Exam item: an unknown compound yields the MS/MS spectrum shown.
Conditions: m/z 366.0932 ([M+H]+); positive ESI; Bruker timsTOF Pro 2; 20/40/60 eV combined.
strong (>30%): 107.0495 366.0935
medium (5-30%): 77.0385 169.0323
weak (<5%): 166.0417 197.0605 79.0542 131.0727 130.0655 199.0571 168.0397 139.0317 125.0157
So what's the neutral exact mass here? 365.0852. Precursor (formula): C18H21ClNO3S+. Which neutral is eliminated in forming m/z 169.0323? C10H12ClNO. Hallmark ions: 77.0385 = phenyl. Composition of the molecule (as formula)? C18H20ClNO3S. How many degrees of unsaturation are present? 9. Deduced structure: CS(=O)(=O)c1ccc(CN2CCOC(c3ccc(Cl)cc3)C2)cc1.
